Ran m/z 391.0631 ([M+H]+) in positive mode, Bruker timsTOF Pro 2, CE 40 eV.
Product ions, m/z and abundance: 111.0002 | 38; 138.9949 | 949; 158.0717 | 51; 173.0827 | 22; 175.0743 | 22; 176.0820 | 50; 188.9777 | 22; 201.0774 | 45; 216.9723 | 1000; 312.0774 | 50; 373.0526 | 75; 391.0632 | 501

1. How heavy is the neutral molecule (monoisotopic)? 390.0553
2. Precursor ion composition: C17H16ClN4O3S+
3. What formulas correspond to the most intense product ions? 373.0526 C17H14ClN4O2S+; 216.9723 C8H6ClO3S+; 201.0774 C10H9N4O+; 158.0717 C9H8N3+; 138.9949 C7H4ClO+
4. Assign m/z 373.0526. C17H14ClN4O2S+
5. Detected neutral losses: H2O (water) to 373.0526
6. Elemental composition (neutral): C17H15ClN4O3S
7. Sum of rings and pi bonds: 12
8. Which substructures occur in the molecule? amide, benzene ring, aryl chloride
9. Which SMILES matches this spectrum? Cn1cnc(-c2cccc(NC(=O)c3ccc(Cl)c(S(C)(=O)=O)c3)c2)n1
